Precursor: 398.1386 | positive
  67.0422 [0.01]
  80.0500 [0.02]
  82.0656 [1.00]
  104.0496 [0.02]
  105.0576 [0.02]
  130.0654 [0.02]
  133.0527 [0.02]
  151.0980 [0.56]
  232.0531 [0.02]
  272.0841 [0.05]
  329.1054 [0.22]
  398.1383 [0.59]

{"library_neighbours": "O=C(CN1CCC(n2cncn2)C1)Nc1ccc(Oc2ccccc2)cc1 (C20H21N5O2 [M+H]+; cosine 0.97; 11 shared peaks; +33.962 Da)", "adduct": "[M+H]+", "neutral_mass": "397.1306", "candidate_formulas": "C20H20ClN5O2 (+1.9 ppm), C19H25Cl2N3O2 (-2.7 ppm), C14H21F6NO5 (-2.7 ppm), C19H21F2NO6 (-6.0 ppm), C13H24F5N3OS2 (+8.1 ppm); 136 CHNOPSFCl formulas within 10 ppm", "formula": "C20H20ClN5O2", "smiles": "c1cccc(Oc2ccc(NC(=O)CN3CCC(n4cncn4)C3)cc2)c1Cl", "instrument": "Bruker timsTOF Pro 2", "collision_energy": "20/40/60 eV combined", "ccs": "203.6"}
